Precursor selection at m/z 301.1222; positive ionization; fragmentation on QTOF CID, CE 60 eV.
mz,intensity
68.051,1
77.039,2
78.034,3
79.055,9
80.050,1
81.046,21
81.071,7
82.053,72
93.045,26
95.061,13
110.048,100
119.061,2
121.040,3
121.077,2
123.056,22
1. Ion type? [M+H]+
2. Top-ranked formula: C13H20N2O4S
3. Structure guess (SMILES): c1cnc(OCC)c(NS(=O)(=O)CC2CCCCO2)c1
4. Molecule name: N-(2-ethoxypyridin-3-yl)-1-(oxan-2-yl)methanesulfonamide
